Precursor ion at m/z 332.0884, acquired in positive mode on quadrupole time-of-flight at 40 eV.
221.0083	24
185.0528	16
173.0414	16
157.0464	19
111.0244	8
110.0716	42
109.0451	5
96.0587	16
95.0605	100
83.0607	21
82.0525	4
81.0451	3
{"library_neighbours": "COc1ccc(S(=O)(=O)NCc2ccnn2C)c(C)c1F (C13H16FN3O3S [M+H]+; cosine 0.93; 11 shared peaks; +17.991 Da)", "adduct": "[M+H]+", "formula": "C13H15F2N3O3S", "fragments": "221.0083 C8H7F2O3S+, 157.0464 C8H7F2O+, 110.0716 C5H8N3+, 95.0605 C5H7N2+, 83.0607 C4H7N2+", "smiles": "Cn1nccc1CNS(=O)(=O)c1ccc(OCC(F)F)cc1", "name": "4-(2,2-difluoroethoxy)-N-[(1-methyl-1H-pyrazol-5-yl)methyl]benzene-1-sulfonamide"}
